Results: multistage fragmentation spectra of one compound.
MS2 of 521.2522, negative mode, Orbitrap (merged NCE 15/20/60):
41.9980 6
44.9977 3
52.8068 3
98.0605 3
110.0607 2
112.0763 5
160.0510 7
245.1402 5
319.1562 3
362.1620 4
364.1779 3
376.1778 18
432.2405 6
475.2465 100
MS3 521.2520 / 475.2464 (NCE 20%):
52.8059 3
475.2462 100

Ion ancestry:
C27H33N6O5-, minus CH2O2 gives C26H31N6O3-
Adduct	[M+HCOO]-
Formula	C26H32N6O3
Smiles	NC(=O)C1CCCN(c2ccc(C(=O)Nc3ccc(N4CCN(C(=O)C5CC5)CC4)nc3)cc2)C1
